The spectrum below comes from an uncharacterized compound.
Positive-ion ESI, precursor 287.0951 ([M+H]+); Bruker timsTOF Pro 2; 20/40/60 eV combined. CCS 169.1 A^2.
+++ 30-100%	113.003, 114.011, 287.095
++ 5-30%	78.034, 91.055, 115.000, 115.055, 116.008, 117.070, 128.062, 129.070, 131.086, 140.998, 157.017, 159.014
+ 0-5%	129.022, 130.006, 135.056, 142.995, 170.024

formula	C16H15ClN2O
smiles	O=C(NCC1CCc2ccccc21)c1ccncc1Cl
